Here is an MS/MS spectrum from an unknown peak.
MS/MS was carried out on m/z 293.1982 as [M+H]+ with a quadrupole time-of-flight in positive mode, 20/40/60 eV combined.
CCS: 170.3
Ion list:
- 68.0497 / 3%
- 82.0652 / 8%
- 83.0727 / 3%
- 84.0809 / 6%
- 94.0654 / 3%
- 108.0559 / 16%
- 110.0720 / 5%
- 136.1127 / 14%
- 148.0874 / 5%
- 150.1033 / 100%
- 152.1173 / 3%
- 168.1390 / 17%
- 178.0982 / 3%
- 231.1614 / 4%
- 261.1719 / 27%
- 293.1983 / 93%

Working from [M+H]+: M = 293.1982 - 1.0073 = 292.1909 Da.
Candidate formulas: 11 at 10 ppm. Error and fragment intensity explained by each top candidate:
C15H24N4O2 +3.4 ppm, 97%
C8H21FN10O +8.7 ppm, 21%
C10H22F2N8 -9.0 ppm, 19%
C8H21FN10O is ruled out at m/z 168.1390, a fragment that C15H24N4O2 explains as C10H18NO+.
The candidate C15H24N4O2 wins on explained fragment intensity; error +3.4 ppm, RDBE 6.
Major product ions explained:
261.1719 C14H21N4O+, loss of methanol (CH4O)
168.1390 C10H18NO+, loss of C5H7N3O
150.1033 C8H12N3+, loss of C7H13NO2
148.0874 C8H10N3+, loss of C7H15NO2
136.1127 C9H14N+, loss of C6H11N3O2
110.0720 C5H8N3+, loss of C10H17NO2
108.0559 C5H6N3+, loss of C10H19NO2
84.0809 C5H10N+, loss of C10H15N3O2; tetrahydropyridinium (piperidine type)
82.0652 C5H8N+, loss of C10H17N3O2
The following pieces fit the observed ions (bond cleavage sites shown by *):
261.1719 *C1CCCN(C2CCCN(c3cnn(C)c3)C2=O)C1
168.1390 *CCCC(*)N1CCCC(OC)C1
110.0720 *CN(*)c1cnn(C)c1
108.0559 *CN(*)c1cnn(C)c1
Pretty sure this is COC1CCCN(C2CCCN(c3cnn(C)c3)C2=O)C1 - formula checks out as C15H24N4O2.
